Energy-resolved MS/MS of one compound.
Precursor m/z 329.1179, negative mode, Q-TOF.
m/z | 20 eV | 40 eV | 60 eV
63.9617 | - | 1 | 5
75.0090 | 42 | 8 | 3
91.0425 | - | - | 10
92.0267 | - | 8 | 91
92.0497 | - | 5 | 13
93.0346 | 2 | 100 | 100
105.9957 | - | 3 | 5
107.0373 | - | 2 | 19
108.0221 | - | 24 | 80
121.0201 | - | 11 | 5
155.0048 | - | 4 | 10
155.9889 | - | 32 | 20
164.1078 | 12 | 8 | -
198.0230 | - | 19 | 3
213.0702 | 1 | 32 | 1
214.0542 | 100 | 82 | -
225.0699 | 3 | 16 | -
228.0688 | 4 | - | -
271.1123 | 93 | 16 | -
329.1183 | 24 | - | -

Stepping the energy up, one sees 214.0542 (C9H12NO3S-) lose its lead to 93.0346 (C6H5O-).
Adduct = [M-H]-
Fragments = 271.1123 C12H19N2O3S-, 225.0699 C10H13N2O2S-, 214.0542 C9H12NO3S-, 213.0702 C9H13N2O2S-, 198.0230 C8H8NO3S-, 164.1078 C10H14NO-, 155.9889 C6H4O3S-, 121.0201 C3H7NO2S-
Formula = C14H22N2O5S
Smiles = CC(C)NS(=O)(=O)c1ccc(OCC(=O)NCCCO)cc1
